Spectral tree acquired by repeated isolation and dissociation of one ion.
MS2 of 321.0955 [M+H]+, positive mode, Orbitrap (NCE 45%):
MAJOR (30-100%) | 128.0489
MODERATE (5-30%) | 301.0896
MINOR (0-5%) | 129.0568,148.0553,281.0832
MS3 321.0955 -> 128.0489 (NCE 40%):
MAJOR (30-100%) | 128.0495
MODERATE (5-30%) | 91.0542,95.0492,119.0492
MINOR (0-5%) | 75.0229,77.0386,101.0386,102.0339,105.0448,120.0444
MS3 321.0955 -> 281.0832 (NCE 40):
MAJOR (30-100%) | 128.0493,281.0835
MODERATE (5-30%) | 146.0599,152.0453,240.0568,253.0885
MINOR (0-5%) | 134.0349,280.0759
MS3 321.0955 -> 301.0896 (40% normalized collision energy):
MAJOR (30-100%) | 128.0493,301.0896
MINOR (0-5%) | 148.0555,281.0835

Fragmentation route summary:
C15H12F3N4O+ -(C6H6F3N3O)-> C9H6N+
C15H12F3N4O+ -(F2H2)-> C15H10FN4O+
C15H12F3N4O+ -(FH)-> C15H11F2N4O+
What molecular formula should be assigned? C15H11F3N4O
Structure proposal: n1(C)cc(NC(=O)c2ccc3ncccc3c2)c(C(F)(F)F)n1
